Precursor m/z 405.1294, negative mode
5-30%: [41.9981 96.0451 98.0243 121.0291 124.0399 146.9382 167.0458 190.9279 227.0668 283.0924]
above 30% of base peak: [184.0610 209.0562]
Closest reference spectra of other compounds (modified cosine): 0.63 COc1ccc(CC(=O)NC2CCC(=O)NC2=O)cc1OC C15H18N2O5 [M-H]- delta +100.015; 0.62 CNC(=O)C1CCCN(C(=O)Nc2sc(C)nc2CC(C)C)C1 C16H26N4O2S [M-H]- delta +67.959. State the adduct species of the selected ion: [M-H]-. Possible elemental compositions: C13H23FN8O2S2 (-0.7 ppm), C10H21F3N8O4S (+2.0 ppm), C19H22N2O8 (-2.3 ppm), C11H28FN6O3PS2 (-4.7 ppm); 85 CHNOPSFCl formulas within 5 ppm. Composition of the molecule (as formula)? C19H22N2O8. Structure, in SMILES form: C=C1CCOC2(C(O)C(C)(O)COC(=O)c3ccccc3)NC(=O)C1(O)NC2=O. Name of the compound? Bicyclomycin benzoate. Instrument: Orbitrap ID-X. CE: NCE 15/20/60 merged.
